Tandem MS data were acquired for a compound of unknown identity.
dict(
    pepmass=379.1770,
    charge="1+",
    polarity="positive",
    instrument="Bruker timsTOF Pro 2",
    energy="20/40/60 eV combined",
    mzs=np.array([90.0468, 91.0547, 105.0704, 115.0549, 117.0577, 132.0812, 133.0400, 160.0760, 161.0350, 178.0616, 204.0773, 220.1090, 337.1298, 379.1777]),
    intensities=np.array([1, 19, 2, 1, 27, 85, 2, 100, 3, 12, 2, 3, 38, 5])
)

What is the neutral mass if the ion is [M+H]+? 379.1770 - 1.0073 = 378.1697 Da.
89 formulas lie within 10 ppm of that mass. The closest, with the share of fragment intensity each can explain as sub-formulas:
C21H22N4O3 +1.4 ppm, 100%
C11H20F2N10O3 +2.5 ppm, 98%
C17H26F3N2O2P +3.5 ppm, 94%
C16H23ClN8O +3.7 ppm, 95%
C15H23N8O2P +4.1 ppm, 100%
Candidate C21H22N4O3 preferred (+1.4 ppm, RDBE 13); candidates such as C15H23N8O2P achieve the same coverage only with more heteroatom kinds.
Consistent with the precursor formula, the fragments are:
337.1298 C18H17N4O3+, loss of propene (C3H6)
160.0760 C10H10NO+, loss of C11H13N3O2
132.0812 C9H10N+, loss of C12H13N3O3
117.0577 C8H7N+, loss of C13H16N3O3
91.0547 C7H7+, loss of C14H16N4O3; benzyl/tropylium
Substructures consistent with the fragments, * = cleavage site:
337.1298 *c1noc2nc(C)cc(C(=O)NCCN3C(=O)Cc4ccccc43)c12
160.0760 *CCN1C(=O)Cc2ccccc21
91.0547 *Cc1ccccc1*
Taken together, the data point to Cc1cc(C(=O)NCCN2C(=O)Cc3ccccc32)c2c(C(C)C)noc2n1 (C21H22N4O3).
